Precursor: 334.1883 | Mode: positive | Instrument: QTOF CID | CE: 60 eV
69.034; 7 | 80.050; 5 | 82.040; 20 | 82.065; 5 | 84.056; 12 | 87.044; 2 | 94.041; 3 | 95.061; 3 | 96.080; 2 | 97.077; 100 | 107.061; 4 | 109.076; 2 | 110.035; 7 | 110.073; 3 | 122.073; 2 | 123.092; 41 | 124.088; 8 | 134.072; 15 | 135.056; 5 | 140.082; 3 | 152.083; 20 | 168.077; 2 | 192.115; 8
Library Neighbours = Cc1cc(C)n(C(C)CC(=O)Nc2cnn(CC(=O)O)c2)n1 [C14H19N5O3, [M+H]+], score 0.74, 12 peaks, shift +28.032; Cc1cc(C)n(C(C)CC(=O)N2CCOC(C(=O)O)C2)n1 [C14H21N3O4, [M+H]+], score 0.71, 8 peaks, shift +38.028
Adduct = [M+H]+
Candidate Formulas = C13H24FN5O4 (-0.6 ppm), C16H23N5O3 (+2.8 ppm), C11H23F4N5O2 (+6.7 ppm), C15H27NO7 (+6.8 ppm); 22 CHNOPSFCl formulas within 10 ppm
Formula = C16H23N5O3
Rdbe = 8
Smiles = Cc1cc(C)n(C(C)CC(=O)Nc2cnn(C(C)(C)C(=O)O)c2)n1
